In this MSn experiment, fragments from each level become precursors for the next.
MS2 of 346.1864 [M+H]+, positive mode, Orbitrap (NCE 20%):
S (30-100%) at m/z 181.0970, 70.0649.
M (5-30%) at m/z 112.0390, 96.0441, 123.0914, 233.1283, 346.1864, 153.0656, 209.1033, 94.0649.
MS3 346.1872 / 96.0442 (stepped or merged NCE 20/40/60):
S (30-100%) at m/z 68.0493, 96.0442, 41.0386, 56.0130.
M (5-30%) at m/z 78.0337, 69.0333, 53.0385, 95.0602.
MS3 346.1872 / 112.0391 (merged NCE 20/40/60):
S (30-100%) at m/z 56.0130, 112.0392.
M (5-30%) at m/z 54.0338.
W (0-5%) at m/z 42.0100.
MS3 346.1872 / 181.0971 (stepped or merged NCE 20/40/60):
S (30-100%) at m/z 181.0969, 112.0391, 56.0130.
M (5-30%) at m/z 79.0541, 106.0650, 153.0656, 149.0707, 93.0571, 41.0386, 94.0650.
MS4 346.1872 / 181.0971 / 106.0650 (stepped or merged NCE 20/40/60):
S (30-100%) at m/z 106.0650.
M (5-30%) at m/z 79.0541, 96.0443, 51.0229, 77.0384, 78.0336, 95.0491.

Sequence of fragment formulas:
C17H24N5O3+, minus C12H18N4O2 gives C5H6NO+
C17H24N5O3+, minus C8H11N3O gives C9H13N2O2+, minus C2H5NO2 gives C7H8N+
1. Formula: C17H23N5O3
2. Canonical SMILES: CCOc1ccccc1NC(=O)N1CCC(n2cc(COC)nn2)C1
